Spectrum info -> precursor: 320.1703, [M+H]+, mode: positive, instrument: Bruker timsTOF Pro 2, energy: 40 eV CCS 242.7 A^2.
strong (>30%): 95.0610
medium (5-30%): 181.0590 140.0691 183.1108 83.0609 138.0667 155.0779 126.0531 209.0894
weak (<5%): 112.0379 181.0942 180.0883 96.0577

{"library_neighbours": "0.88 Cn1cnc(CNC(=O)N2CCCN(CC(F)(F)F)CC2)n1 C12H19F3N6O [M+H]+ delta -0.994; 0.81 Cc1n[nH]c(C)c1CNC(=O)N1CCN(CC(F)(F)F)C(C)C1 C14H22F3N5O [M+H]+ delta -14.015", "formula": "C13H20F3N5O", "rdbe": "5", "smiles": "Cn1cc(CNC(=O)N2CCCN(CC(F)(F)F)CC2)cn1"}
